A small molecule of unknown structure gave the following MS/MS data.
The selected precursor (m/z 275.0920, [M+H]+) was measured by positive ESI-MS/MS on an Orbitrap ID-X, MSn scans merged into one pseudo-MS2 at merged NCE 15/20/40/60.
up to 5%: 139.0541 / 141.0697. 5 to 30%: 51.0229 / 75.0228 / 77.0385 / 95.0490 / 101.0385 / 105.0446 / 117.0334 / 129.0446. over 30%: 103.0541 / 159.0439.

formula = C15H14O5
np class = Shikimates and Phenylpropanoids > Styrylpyrones
name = Methysticin
smiles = COC1=CC(=O)OC(C=Cc2ccc3c(c2)OCO3)C1
main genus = Piper
